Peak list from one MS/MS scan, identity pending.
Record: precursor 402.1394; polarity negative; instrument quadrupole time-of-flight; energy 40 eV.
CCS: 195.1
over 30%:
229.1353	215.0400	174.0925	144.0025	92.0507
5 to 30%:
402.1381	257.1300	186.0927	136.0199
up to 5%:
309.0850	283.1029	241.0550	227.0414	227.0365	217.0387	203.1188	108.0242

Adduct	[M-H]-
Formula	C21H23ClFN3O2
Smiles	CC(C(=O)Nc1ccc(F)cc1Cl)N1CCC(C(=O)Nc2ccccc2)CC1
Name	1-{1-[(2-chloro-4-fluorophenyl)carbamoyl]ethyl}-N-phenylpiperidine-4-carboxamide
